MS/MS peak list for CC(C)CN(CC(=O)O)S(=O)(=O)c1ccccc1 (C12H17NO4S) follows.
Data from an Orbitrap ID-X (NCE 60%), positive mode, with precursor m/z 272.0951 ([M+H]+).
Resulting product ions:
**dominant** 95.0487 [C6H7O+]
**intermediate** 57.0696 [C4H9+]; 61.0103; 77.0382 [C6H5+]; 79.0208
